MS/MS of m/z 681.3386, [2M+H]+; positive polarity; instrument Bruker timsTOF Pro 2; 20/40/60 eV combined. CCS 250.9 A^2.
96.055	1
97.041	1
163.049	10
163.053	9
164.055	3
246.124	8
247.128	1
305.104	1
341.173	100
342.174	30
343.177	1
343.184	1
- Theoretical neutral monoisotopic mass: 340.1648
- What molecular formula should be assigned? C17H20N6O2
- Can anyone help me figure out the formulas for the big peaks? 341.173 C17H21N6O2+, 246.124 C13H16N3O2+
- Structural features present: amide, pyridine, piperidine
- Annotation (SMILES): CNC(=O)c1ccc(C(=O)N2CCC(Nc3cccnn3)CC2)cn1
